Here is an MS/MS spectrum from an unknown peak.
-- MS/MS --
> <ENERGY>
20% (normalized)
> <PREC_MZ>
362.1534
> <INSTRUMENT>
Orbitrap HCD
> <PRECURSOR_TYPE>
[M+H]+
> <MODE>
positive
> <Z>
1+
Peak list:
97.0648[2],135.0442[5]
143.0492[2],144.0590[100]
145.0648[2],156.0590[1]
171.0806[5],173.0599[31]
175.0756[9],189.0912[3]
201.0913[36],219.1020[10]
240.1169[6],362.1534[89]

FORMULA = C18H23N3O3S
SMILES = CCCc1nsc(NCC2(c3ccc4c(c3)OCO4)CCOCC2)n1
